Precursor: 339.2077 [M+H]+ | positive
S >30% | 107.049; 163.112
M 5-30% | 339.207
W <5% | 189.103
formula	C21H26N2O2
smiles	C(NC(=O)C1CCCc2cccnc21)c1ccc(OCC(C)C)cc1
name	N-{[4-(2-methylpropoxy)phenyl]methyl}-5,6,7,8-tetrahydroquinoline-8-carboxamide
instrument	Bruker timsTOF Pro 2
collision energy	20 eV
ccs	196.3
